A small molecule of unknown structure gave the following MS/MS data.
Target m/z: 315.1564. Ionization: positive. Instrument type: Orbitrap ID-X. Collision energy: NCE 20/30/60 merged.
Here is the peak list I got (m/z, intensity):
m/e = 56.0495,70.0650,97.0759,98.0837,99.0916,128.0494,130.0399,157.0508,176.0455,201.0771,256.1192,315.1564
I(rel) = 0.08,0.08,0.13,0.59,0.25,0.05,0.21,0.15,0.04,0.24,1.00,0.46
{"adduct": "[M+H]+", "formula": "C15H18N6O2", "smiles": "C(=O)(CN1CCN(C(=O)c2nnc3ccccc3n2)CC1)NC"}
